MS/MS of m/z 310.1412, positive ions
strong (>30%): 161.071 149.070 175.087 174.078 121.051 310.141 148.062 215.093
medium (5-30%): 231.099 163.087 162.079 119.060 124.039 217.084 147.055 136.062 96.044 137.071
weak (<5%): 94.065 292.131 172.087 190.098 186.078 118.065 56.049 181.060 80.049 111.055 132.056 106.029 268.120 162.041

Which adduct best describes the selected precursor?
[M+H]+
Which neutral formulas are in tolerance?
C15H15N7O (+0.4 ppm), C17H18F3NO (-0.4 ppm), C14H25ClFNOS (+3.2 ppm); 18 CHNOPSFCl formulas within 5 ppm
Anyone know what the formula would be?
C15H15N7O
Key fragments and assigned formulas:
175.087 C10H11N2O+; 174.078 C8H8N5+; 161.071 C9H9N2O+; 149.070 C6H7N5+; 121.051 C5H5N4+
Predicted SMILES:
c1(C(=O)N(C)C2CN(c3ccc4nncn4n3)C2)ccccn1
Instrument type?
Orbitrap ID-X
CE:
NCE 30
